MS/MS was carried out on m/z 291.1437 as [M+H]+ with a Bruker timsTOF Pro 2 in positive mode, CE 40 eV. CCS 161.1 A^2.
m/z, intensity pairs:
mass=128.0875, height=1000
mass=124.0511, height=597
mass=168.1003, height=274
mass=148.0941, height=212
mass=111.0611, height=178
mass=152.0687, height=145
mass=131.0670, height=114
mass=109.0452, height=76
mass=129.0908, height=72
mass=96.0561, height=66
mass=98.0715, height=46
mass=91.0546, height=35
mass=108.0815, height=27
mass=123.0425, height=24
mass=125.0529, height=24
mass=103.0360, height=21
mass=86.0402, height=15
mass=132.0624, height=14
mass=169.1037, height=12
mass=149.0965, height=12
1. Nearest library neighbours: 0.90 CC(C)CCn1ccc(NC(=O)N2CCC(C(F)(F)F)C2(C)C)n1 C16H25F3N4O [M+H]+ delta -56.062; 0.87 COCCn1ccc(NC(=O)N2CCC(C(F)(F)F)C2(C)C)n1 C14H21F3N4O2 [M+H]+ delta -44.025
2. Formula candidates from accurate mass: C9H19ClN8O (-2.1 ppm), C12H17F3N4O (+3.4 ppm), C15H16F2N4 (+7.3 ppm); 21 CHNOPSFCl formulas within 10 ppm
3. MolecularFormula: C12H17F3N4O
4. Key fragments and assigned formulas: 168.1003 C7H13F3N+; 152.0687 C6H9F3N+; 148.0941 C7H12F2N+; 128.0875 C7H11FN+; 124.0511 C5H6N3O+
5. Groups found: urea, pyrrolidine, pyrazole, trifluoromethyl
6. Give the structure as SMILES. Cn1ccc(NC(=O)N2CCC(C(F)(F)F)C2(C)C)n1
